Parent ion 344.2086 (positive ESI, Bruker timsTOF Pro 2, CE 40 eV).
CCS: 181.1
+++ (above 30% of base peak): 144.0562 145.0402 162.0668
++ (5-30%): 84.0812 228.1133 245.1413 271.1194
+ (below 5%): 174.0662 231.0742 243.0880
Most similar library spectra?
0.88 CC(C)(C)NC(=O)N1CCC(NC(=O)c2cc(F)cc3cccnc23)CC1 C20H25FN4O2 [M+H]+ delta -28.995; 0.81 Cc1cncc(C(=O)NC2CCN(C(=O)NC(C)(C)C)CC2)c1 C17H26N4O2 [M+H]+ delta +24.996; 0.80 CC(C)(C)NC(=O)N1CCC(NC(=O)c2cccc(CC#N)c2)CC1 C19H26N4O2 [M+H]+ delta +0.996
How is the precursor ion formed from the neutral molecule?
[M+H]+
Molecular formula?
C18H25N5O2
Interpreted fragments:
162.0668 C8H8N3O+; 145.0402 C8H5N2O+; 144.0562 C8H6N3+
Any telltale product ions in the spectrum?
84.0812 = tetrahydropyridinium (piperidine type)
2D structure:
CC(C)(C)NC(=O)N1CCC(NC(=O)c2cn3ccccc3n2)CC1
